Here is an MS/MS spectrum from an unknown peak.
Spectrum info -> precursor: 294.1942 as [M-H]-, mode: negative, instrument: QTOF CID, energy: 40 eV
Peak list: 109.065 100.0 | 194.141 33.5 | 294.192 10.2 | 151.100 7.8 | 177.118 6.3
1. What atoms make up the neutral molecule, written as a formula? C14H25N5O2
2. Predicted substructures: tertiary amine, carbamate, piperazine
3. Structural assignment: C(c1n[nH]c(CC)n1)N1CCN(C(=O)OCC(C)C)CC1
